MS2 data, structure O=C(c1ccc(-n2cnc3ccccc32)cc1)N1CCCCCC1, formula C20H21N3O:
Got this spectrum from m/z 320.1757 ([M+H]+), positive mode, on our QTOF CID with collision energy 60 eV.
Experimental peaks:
dominant (over 30%): 193.077 194.084
intermediate (5 to 30%): 92.051 192.069 208.101 223.087
minor (up to 5%): 166.066 167.073 207.092 220.088 221.073 221.108 250.098 320.177
Ion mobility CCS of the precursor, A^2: 187.8
